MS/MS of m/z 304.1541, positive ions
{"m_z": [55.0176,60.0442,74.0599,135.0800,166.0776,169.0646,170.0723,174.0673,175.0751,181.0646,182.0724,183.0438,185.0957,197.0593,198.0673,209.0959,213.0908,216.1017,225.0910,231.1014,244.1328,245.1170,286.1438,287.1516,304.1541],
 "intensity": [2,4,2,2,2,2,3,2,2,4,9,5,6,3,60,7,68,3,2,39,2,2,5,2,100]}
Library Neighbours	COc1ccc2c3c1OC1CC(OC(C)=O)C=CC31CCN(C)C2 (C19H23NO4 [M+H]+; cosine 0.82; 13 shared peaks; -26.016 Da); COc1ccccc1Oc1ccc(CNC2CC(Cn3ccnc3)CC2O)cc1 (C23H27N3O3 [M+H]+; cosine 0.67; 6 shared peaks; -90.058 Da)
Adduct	[M+H]+
Formula	C17H21NO4
Fragments	231.1014 C14H15O3+; 213.0908 C14H13O2+; 209.0959 C15H13O+; 198.0673 C13H10O2+; 182.0724 C13H10O+
Class	Alkaloids and derivatives / Amaryllidaceae alkaloids
Np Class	Alkaloids; Tyrosine alkaloids
Smiles	COc1ccc2c3c1OC1CC(O)C=CC31CC[N+](C)([O-])C2
Name	Galanthamine N-Oxide
Main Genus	Lycoris
Instrument	Orbitrap ID-X
Collision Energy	NCE 20/30/60 merged
